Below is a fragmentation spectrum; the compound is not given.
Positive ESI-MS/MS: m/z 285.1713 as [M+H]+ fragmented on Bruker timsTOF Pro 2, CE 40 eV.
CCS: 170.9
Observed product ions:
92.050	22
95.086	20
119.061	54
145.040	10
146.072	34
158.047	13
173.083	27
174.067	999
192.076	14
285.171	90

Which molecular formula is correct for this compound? C16H20N4O
Can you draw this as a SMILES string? NCc1ccc2nc(C(=O)N3CC4CCC3CC4)cn2c1
